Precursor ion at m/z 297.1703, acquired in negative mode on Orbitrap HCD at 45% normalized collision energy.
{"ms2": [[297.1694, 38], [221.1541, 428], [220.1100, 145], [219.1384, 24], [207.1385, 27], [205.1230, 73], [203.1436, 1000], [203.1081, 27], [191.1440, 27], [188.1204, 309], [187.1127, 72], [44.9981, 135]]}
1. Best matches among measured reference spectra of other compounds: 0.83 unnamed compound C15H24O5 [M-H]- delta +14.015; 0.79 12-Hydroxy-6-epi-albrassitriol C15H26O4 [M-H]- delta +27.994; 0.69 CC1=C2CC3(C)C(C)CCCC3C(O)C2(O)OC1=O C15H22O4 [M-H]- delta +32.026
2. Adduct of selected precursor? [M+HCOO]-
3. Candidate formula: C15H24O3
4. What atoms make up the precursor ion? C16H25O5-
5. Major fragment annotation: 221.1541 C14H21O2-, 220.1100 C13H16O3-, 205.1230 C13H17O2-, 203.1436 C14H19O-, 188.1204 C13H16O-, 187.1127 C13H15O-
6. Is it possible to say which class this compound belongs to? Organooxygen compounds / Carbonyl compounds
7. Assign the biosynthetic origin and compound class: Terpenoids; Sesquiterpenoids; Drimane sesquiterpenoids
8. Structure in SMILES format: CC1=CC(=O)C2C(C)(C)CC(O)CC2(C)C1CO
9. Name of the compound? 2alpha,11-dihydroxy-6-oxodrim-7-ene
10. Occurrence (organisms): Aspergillus ustus
